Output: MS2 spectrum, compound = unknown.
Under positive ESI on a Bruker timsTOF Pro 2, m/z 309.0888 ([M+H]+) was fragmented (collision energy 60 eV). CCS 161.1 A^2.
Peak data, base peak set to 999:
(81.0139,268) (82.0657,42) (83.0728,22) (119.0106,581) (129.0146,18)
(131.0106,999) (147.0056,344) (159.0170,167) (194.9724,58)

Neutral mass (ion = [M+H]+): 309.0888 - 1.0073 = 308.0815 Da.
Elemental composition C12H15F3N2O2S (+2.9 ppm, RDBE 5), picked from 61 formulas within 10 ppm.
Sub-formulas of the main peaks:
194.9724 C6H2F3O2S+, loss of C6H14N2
131.0106 C6H2F3+, loss of C6H14N2O2S
82.0657 C5H8N+, loss of C7H8F3NO2S
Fragment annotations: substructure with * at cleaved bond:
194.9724 *S(=O)(=O)c1cc(F)c(F)cc1F
131.0106 *c1cc(F)c(F)cc1F
82.0657 *C1CCN(*)CC1
Answer: C12H15F3N2O2S, CNC1CCN(S(=O)(=O)c2cc(F)c(F)cc2F)CC1
